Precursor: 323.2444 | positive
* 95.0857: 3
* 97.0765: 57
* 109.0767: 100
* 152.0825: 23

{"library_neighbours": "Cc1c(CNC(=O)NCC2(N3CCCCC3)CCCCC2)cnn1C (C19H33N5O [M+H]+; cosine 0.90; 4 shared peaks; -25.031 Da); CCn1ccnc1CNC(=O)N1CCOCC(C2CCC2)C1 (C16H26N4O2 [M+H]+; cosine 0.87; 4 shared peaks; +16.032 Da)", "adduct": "[M+H]+", "formula": "C17H30N4O2", "rdbe": "5", "smiles": "CCC(CC)C1CC(NC(=O)NCc2cnn(C)c2C)CCO1", "instrument": "Bruker timsTOF Pro 2", "collision_energy": "40 eV", "ccs": "191.5"}
